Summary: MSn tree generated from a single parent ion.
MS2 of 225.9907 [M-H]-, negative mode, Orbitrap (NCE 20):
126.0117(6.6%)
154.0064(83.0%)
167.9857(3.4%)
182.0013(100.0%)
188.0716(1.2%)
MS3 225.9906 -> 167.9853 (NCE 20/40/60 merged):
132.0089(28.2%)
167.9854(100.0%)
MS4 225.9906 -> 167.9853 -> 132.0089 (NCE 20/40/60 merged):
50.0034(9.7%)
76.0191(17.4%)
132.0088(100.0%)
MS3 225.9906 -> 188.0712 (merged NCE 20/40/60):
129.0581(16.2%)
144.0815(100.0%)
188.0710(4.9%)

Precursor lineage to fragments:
C9H5ClNO4- -(C2H2O2)-> C7H3ClNO2- -(ClH)-> C7H2NO2-
- From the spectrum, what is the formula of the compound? C9H6ClNO4
- Structure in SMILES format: O=C(O)Cn1c(=O)oc2ccc(Cl)cc21
